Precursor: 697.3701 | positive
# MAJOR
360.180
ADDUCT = [2M+Na]+
FORMULA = C19H23N5O
FRAGMENTS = 360.180 C19H23N5NaO+
INSTRUMENT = Bruker timsTOF Pro 2
COLLISION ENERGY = 20/40/60 eV combined
CCS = 263.2
